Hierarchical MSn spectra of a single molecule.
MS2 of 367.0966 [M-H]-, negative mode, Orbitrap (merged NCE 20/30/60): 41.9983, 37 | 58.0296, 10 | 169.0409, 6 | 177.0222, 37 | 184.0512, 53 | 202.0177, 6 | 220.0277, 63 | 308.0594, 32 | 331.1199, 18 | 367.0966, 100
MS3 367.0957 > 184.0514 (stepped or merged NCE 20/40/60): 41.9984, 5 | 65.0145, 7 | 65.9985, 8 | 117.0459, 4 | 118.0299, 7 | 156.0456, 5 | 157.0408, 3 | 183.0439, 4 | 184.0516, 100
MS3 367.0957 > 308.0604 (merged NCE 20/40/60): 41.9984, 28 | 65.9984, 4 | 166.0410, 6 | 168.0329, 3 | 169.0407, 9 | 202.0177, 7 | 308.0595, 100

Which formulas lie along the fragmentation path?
C19H16ClN4O2- -(C9H10ClNO)-> C10H6N3O-
C19H16ClN4O2- -(C2H5NO)-> C17H11ClN3O-
{"formula": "C19H17ClN4O2", "smiles": "NC(=O)CC(NC(=O)c1cn[nH]c1-c1ccccc1Cl)c1ccccc1"}
